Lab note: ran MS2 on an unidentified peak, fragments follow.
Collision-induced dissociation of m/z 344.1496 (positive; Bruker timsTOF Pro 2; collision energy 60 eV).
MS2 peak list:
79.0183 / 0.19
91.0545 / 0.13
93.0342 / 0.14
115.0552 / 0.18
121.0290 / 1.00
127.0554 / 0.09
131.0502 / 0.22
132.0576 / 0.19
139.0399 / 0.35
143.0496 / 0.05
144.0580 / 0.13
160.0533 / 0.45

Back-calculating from [M+H]+, 344.1496 - 1.0073 yields a neutral mass of 343.1423 Da.
Against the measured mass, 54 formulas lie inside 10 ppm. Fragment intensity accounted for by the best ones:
C12H21N7O3S -1.0 ppm, 100%
C19H21NO5 +1.0 ppm, 100%
C17H23F2NO2S +1.7 ppm, 100%
C13H22N5O4P +4.0 ppm, 100%
C12H18FN7O4 +5.5 ppm, 100%
Fragment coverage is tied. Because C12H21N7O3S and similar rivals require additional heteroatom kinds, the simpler C19H21NO5 is chosen (+1.0 ppm; RDBE 10).
Observed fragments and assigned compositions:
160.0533 C10H8O2+, loss of C9H14NO3
139.0399 C7H7O3+, loss of C12H15NO2
132.0576 C9H8O+, loss of C10H14NO4
131.0502 C9H7O+, loss of C10H15NO4
121.0290 C7H5O2+, loss of C12H17NO3
Suggested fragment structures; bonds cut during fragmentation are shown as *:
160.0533 *Oc1cccc(C2CC2C(*)=O)c1
139.0399 *Cc1cc(C(=O)O)c(C)o1
132.0576 *Oc1cccc(C2CC2*)c1
131.0502 *Oc1cccc(C2CC2*)c1
Identity: 5-({1-[2-(3-methoxyphenyl)cyclopropyl]-N-methylformamido}methyl)-2-methylfuran-3-carboxylic acid, C19H21NO5, structure COc1cccc(C2CC2C(=O)N(C)Cc2cc(C(=O)O)c(C)o2)c1.
